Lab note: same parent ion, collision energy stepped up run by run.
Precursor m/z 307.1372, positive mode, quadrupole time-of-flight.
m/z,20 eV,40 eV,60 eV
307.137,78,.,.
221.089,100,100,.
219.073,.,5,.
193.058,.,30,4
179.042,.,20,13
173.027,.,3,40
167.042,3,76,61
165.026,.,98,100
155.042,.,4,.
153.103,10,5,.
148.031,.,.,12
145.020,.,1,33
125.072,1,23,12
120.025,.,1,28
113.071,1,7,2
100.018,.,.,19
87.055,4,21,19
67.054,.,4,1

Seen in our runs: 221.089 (C12H11F2N2+) tops the low-energy scan, 165.026 (C8H3F2N2+) tops the high-energy scan.
ADDUCT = [M+H]+
FRAGMENTS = 221.089 C12H11F2N2+; 193.058 C10H7F2N2+; 179.042 C9H5F2N2+; 167.042 C8H5F2N2+; 165.026 C8H3F2N2+; 145.020 C8H2FN2+; 125.072 C6H9N2O+; 100.018 C7H2N+
FORMULA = C15H16F2N4O
SMILES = N#Cc1cc(F)c(N2CCC(N3CCNC3=O)CC2)c(F)c1
